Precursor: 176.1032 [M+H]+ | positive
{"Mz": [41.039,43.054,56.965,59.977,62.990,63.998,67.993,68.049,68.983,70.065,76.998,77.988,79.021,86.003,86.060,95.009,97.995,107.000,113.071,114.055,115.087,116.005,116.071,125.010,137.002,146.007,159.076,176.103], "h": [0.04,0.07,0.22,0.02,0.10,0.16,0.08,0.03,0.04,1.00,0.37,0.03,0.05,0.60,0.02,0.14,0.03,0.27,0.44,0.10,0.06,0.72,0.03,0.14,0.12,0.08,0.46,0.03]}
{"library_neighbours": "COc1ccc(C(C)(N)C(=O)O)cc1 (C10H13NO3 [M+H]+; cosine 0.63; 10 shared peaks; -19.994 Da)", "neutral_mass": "175.0957", "candidate_formulas": "C6H13N3O3 (+1.3 ppm)", "formula": "C6H13N3O3", "neutral_losses": "H3N (ammonia) to 159.076", "class": "Organic acids and derivatives > Carboxylic acids and derivatives > Amino acids, peptides, and analogues", "np_class": "Amino acids and Peptides; Small peptides", "smiles": "NC(=O)NCCCC(N)C(=O)O", "name": "citrulline", "instrument": "Orbitrap ID-X, MSn scans merged into one pseudo-MS2", "collision_energy": "stepped or merged NCE 15/20/40/60"}
